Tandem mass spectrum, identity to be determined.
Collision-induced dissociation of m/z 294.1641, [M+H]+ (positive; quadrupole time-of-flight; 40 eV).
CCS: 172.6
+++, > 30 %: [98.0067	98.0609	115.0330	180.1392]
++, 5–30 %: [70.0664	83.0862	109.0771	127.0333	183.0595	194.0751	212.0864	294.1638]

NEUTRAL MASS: 293.1562
PRECURSOR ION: C15H24N3OS+
FRAGMENTS: 212.0864 C9H14N3OS+, 183.0595 C8H11N2OS+, 180.1392 C11H18NO+, 127.0333 C5H7N2S+, 115.0330 C4H7N2S+, 98.0609 C5H8NO+, 98.0067 C4H4NS+, 70.0664 C4H8N+
DIAGNOSTIC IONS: 70.0664 = pyrrolinium (proline/pyrrolidine immonium)
FORMULA: C15H23N3OS
RDBE: 6
GROUPS: amide; tertiary amine; pyrrolidine; thiazole
SMILES: s1ccnc1CNC(=O)C1CCN(C2CCCCC2)C1
NAME: 1-cyclohexyl-N-[(1,3-thiazol-2-yl)methyl]pyrrolidine-3-carboxamide
